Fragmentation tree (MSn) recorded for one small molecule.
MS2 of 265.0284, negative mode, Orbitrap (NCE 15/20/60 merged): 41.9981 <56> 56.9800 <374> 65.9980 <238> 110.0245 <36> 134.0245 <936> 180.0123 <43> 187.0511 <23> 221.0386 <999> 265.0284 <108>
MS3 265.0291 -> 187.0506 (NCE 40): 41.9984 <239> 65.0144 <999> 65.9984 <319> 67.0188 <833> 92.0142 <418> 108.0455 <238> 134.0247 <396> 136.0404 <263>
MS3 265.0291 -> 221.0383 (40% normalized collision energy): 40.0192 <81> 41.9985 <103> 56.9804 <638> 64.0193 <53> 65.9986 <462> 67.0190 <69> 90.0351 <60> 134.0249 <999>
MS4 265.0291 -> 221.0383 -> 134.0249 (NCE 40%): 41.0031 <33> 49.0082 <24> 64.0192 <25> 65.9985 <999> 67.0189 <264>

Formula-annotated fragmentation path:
C11H9N2O4S- -(CO2)-> C10H9N2O2S-
Precursor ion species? [M-H]-. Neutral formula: C11H10N2O4S. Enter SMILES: O=C(O)c1csc(CCNC(=O)c2ccco2)n1.
